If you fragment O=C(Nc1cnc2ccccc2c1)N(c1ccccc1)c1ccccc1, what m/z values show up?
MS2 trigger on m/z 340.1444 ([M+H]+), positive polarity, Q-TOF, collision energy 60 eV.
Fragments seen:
89.039, 0.04
101.039, 0.02
116.050, 0.27
128.050, 0.12 (C9H6N+)
143.061, 0.05 (C9H7N2+)
144.045, 0.02
171.056, 1.00 (C10H7N2O+)
CCS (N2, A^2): 188.3
